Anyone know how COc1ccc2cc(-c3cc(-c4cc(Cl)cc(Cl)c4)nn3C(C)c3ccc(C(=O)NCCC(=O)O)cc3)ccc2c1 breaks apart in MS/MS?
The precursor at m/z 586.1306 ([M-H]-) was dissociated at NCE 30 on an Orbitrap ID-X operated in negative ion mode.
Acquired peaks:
Product m/z	Intensity (%)	label
500.0917	100	C28H20Cl2N3O2-
352.0158	51
586.1284	40	C32H26Cl2N3O4-
514.1072	34	C29H22Cl2N3O2-
367.0395	19
554.1015	13
353.0240	7
146.0608	6	C9H8NO-
